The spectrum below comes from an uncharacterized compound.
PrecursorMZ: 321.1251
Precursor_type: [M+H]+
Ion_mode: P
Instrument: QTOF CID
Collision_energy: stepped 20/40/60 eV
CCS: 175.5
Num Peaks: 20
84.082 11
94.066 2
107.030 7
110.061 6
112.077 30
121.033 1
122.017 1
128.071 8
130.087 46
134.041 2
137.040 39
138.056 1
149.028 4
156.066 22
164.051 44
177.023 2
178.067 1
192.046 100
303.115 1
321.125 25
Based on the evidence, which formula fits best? C16H17FN2O4
Which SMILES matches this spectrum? COc1ccc(F)c2[nH]c(C(=O)N3CCC(C(=O)O)CC3)cc12
